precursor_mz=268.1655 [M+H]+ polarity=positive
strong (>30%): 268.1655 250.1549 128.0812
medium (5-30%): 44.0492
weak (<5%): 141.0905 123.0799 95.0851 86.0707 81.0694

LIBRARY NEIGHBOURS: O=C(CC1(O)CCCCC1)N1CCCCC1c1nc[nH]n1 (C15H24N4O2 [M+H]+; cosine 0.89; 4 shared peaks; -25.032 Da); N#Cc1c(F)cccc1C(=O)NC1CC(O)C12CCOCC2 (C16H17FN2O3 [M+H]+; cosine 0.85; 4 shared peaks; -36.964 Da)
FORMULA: C13H21N3O3
FRAGMENTS: 250.1549 C13H20N3O2+; 128.0812 C5H10N3O+; 44.0492 C2H6N+
NEUTRAL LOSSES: H2O (water) to 250.1549
GROUPS: amide; alcohol
SMILES: Cc1nc(CN(C)C(=O)CC2CCCCC2O)no1
INSTRUMENT: Orbitrap ID-X
COLLISION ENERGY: NCE 15
